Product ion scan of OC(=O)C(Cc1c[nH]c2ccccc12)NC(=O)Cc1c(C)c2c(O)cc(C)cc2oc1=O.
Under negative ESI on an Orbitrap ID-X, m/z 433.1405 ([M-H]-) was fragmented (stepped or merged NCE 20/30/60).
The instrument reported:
[433.138,100] [389.148,41] [265.096,10] [239.081,23] [229.049,90] [203.082,12] [203.070,20] [201.054,64] [188.047,30] [173.060,9] [159.080,10] [149.060,91] [146.060,9] [142.065,18] [123.044,35] [122.024,10] [116.050,50] [105.070,12] [74.024,10] [67.018,18]
